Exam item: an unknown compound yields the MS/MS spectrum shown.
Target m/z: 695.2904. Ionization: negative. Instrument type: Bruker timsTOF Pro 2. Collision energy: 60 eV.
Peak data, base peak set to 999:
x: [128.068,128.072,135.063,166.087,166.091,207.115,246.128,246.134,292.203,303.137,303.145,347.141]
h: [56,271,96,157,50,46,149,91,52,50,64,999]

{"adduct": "[2M-H]-", "formula": "C18H21FN2O4", "smiles": "C1(c2ccc(F)cc2)C(C(=O)N2CCC(C(=O)O)CC2)CC(=O)N1C"}
